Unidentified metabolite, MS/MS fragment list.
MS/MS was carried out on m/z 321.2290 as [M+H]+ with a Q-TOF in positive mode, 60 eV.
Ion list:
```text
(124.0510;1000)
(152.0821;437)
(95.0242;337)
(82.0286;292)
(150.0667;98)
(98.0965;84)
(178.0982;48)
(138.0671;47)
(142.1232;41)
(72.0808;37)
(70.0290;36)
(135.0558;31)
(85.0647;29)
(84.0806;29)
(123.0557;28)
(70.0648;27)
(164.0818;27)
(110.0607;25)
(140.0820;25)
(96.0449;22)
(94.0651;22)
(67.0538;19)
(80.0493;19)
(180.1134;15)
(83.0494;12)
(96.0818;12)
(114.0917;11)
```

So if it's [M+H]+, the molecule itself is 321.2290 - 1.0073 = 320.2217 Da.
Formula: C17H28N4O2, +1.6 ppm, RDBE 6 (one of 14 candidates at 10 ppm).
Can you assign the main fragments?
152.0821 C7H10N3O+, loss of C10H19NO
150.0667 C7H8N3O+, loss of C10H21NO
124.0510 C5H6N3O+, loss of C12H23NO
95.0242 C4H3N2O+, loss of C13H26N2O
82.0286 C4H4NO+, loss of C13H25N3O
Fragment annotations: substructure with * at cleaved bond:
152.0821 *N(*)c1nccc(OC(C)C)n1
150.0667 *N(*)c1nccc(OC(C)C)n1
95.0242 *Oc1ccnc(*)n1
Assigned: 1-[(oxolan-2-yl)methyl]-4-[4-(propan-2-yloxy)pyrimidin-2-yl]-1,4-diazepane / C17H28N4O2 / CC(C)Oc1ccnc(N2CCCN(CC3CCCO3)CC2)n1
